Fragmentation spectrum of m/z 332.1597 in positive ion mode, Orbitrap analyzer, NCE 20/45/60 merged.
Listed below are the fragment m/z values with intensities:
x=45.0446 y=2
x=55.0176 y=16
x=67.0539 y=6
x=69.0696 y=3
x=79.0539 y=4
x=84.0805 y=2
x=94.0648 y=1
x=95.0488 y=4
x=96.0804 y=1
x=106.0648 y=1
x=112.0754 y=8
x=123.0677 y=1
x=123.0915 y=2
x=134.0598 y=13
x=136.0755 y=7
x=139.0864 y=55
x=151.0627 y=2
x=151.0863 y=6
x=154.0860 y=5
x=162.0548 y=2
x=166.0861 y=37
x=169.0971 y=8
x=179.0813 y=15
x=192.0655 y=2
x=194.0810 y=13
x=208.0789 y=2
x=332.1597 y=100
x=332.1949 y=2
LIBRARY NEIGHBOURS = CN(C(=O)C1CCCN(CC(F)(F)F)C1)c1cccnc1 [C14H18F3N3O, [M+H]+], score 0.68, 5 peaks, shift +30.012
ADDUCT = [M+H]+
FORMULA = C17H21N3O4
PRECURSOR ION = C17H22N3O4+
SMILES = c1(C(C)C)cc(=O)n(CC(=O)Nc2cc(OC)cc(OC)c2)cn1
